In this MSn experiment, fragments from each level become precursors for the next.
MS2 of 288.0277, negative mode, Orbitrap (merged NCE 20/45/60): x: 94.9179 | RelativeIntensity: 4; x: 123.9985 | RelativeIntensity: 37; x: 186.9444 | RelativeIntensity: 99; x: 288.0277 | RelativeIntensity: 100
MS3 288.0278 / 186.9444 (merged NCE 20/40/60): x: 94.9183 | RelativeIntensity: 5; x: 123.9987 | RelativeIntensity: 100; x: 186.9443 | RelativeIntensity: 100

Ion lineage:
C11H15NO2PS2-, minus C5H11NO gives C6H4OPS2-
- What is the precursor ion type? [M-H]-
- Formula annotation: C11H16NO2PS2
- Give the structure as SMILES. c1cc(OC)ccc1P(=S)(S)N1CCOCC1
